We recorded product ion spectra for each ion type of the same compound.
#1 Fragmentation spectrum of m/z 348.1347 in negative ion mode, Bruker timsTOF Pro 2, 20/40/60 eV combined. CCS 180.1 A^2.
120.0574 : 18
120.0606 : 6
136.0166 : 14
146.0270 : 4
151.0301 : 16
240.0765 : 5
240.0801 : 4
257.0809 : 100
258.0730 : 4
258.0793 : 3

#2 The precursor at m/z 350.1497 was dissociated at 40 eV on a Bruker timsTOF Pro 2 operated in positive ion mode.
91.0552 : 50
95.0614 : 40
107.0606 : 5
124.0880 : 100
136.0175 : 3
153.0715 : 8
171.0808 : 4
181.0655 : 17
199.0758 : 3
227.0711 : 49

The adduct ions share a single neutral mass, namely 349.1420 from 348.1347 as [M-H]-, 349.1424 from 350.1497 as [M+H]+.
Proposed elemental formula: C20H19N3O3
Major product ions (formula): from the [M-H]- precursor, 257.0809 C13H11N3O3-, 240.0765 C13H10N3O2-, 146.0270 C8H4NO2-, 120.0574 C6H6N3-
Chemical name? 4-(benzyloxy)-2-{1H,4H,5H,6H,7H-pyrazolo[4,3-c]pyridine-5-carbonyl}phenol
Give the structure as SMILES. O=C(c1cc(OCc2ccccc2)ccc1O)N1CCc2[nH]ncc2C1
